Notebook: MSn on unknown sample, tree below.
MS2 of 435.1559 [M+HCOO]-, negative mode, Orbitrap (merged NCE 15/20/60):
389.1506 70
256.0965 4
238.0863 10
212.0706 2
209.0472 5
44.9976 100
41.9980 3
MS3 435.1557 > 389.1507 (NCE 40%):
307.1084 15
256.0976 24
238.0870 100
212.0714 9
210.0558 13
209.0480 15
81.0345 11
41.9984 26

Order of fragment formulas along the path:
C24H23N2O6- -(CH2O2)-> C23H21N2O4-
Question: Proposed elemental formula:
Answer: C23H22N2O4
Question: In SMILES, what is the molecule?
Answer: c1(C(=O)NC(C)Cc2ccco2)ccc2c(c1)N(CC)C(=O)c1ccccc1O2
Question: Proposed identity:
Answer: 10-ETHYL-N-[1-(2-FURYL)-2-PROPANYL]-11-OXO-10,11-DIHYDRODIBENZO[B,F][1,4]OXAZEPINE-8-CARBOXAMIDE
